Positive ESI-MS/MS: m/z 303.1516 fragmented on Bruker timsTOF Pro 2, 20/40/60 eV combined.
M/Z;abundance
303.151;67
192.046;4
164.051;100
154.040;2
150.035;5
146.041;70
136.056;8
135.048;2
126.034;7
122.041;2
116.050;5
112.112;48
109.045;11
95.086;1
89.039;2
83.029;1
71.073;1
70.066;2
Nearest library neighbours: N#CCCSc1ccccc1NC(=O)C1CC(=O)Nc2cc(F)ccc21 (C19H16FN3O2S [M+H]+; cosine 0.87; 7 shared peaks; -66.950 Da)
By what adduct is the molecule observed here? [M+H-H2O]+
Neutral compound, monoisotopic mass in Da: 320.1536
What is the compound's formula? C17H21FN2O3
MS2 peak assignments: 164.051 C9H7FNO+; 146.041 C9H5FN+; 136.056 C8H7FN+; 112.112 C7H14N+; 109.045 C7H6F+
Structure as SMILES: CC(C)(O)CN(C(=O)CC1C(=O)Nc2c(F)cccc21)C1CC1
